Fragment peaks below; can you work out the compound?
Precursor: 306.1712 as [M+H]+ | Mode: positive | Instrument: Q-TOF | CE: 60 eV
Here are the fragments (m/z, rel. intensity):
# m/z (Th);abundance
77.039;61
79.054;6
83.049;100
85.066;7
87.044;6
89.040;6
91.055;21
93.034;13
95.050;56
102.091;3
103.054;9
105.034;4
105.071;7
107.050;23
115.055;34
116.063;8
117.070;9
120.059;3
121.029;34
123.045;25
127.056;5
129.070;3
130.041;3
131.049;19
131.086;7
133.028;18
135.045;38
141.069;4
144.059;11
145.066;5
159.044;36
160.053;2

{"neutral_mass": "305.1627", "precursor_ion": "C17H24NO4+", "fragments": "159.044 C10H7O2+; 135.045 C8H7O2+; 123.045 C7H7O2+; 121.029 C7H5O2+; 115.055 C9H7+; 95.050 C6H7O+; 83.049 C5H7O+; 77.039 C6H5+", "formula": "C17H23NO4", "rdbe": "7", "smiles": "O=C(NCC1CCCO1)c1ccccc1OCC1CCCO1"}
